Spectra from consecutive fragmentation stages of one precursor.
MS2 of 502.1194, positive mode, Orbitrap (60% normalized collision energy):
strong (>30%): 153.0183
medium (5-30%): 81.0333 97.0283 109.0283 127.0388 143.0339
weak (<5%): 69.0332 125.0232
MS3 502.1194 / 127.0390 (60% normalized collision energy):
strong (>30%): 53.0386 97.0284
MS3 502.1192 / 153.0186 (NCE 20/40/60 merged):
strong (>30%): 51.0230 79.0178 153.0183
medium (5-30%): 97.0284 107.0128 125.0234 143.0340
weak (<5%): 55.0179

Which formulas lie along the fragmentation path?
C20H24NO14+, minus C14H17NO11 gives C6H7O3+
C20H24NO14+, minus C13H19NO10 gives C7H5O4+
ADDUCT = [M+NH4]+
FORMULA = C20H20O14
CLASS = Phenylpropanoids and polyketides / Tannins
SMILES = O=C(OCC1OC(OC(=O)c2cc(O)c(O)c(O)c2)C(O)C(O)C1O)c1cc(O)c(O)c(O)c1
